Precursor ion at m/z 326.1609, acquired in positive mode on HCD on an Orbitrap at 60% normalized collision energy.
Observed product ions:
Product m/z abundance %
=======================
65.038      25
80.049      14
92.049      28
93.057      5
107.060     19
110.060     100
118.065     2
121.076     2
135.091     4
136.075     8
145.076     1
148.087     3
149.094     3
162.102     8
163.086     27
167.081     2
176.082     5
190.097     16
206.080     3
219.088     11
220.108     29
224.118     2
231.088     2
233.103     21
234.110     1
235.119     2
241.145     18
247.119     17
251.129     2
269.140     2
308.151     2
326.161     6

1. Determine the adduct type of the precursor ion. [M+H]+
2. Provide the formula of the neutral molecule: C17H19N5O2
3. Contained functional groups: aniline nitrogen, pyridine, pyrimidine
4. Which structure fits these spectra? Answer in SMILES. CCc1cnc2c(c1NCc1ccccn1)c(=O)n(C)c(=O)n2C
